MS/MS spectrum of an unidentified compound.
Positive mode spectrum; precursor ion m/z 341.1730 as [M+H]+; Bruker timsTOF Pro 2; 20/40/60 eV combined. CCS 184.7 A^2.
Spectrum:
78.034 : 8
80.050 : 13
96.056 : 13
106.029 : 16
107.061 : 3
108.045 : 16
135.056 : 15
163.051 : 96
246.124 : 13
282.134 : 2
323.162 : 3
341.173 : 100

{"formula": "C17H20N6O2", "name": "N-methyl-5-{4-[(pyridazin-3-yl)amino]piperidine-1-carbonyl}pyridine-2-carboxamide", "smiles": "CNC(=O)c1ccc(C(=O)N2CCC(Nc3cccnn3)CC2)cn1"}
